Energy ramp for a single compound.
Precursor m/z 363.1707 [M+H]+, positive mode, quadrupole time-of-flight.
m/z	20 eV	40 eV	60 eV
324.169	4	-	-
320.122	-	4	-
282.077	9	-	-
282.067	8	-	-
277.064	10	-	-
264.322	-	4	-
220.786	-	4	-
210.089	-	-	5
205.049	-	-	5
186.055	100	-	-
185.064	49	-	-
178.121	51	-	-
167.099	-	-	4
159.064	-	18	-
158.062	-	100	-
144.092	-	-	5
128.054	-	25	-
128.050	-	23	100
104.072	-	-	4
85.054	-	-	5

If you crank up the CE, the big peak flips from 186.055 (C11H8NO2+) to 128.050 (C9H6N+).
{"fragments": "186.055 C11H8NO2+; 158.062 C10H8NO+; 128.050 C9H6N+", "formula": "C22H22N2O3", "smiles": "c1cn(CC(=O)N2CCCc3cc(OC)ccc3C2)c(=O)c2ccccc12"}
